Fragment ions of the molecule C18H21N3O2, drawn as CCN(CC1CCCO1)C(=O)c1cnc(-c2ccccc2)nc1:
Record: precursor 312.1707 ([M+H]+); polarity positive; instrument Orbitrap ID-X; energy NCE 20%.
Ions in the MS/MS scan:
[112.112, 6] "C7H14N+"; [128.107, 6] "C7H14NO+"; [139.087, 22]; [183.055, 65] "C11H7N2O+"; [201.066, 7] "C11H9N2O2+"; [228.113, 6] "C13H14N3O+"; [283.144, 15] "C17H19N2O2+"; [312.171, 100] "C18H22N3O2+"
